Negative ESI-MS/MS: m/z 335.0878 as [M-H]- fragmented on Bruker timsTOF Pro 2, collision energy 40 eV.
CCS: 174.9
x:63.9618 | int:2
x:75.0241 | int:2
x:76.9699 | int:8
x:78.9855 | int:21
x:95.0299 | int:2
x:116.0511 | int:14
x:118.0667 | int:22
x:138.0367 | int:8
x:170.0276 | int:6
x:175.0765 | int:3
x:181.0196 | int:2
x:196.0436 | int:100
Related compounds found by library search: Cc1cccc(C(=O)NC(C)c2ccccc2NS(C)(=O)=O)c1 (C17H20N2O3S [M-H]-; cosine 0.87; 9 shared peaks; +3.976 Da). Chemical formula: C16H17FN2O3S. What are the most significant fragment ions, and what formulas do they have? 196.0436 C9H10NO2S-; 170.0276 C7H8NO2S-; 138.0367 C7H5FNO-; 118.0667 C8H8N-; 116.0511 C8H6N-; 78.9855 CH3O2S-; 76.9699 CHO2S-. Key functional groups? amide; aniline nitrogen; sulfonamide; benzene ring; aryl fluoride. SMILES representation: CC(NC(=O)c1ccccc1F)c1ccccc1NS(C)(=O)=O.
